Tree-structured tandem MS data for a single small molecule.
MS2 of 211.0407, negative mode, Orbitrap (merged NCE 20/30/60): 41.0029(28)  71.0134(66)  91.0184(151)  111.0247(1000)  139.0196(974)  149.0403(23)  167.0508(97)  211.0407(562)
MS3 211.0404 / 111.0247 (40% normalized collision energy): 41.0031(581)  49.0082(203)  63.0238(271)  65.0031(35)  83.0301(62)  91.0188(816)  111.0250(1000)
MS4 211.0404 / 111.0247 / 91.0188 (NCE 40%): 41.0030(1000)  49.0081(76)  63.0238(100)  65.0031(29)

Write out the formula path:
C10H8FO4-, minus C4H4O3 gives C6H4FO-, minus FH gives C6H3O-
Adduct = [M-H]-
Formula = C10H9FO4
Smiles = O=C(O)C1CC(O)c2cc(F)ccc2O1
